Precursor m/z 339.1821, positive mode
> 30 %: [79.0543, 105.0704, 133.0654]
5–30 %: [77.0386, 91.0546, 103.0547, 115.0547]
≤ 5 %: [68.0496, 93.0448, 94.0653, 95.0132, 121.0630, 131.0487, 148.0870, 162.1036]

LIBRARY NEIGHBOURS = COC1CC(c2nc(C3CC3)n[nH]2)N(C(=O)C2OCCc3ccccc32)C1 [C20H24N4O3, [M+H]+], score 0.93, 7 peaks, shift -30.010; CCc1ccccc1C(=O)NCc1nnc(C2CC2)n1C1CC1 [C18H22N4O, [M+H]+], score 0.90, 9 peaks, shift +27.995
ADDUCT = [M+H]+
FORMULA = C19H22N4O2
FRAGMENTS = 133.0654 C9H9O+; 105.0704 C8H9+; 103.0547 C8H7+; 79.0543 C6H7+; 77.0386 C6H5+
DIAGNOSTIC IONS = 91.0546 = benzyl/tropylium, 77.0386 = phenyl
SMILES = O=C(NCc1nnc(C2CC2)n1C1CC1)C1OCCc2ccccc21
INSTRUMENT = Bruker timsTOF Pro 2
COLLISION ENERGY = 60 eV
CCS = 183.3
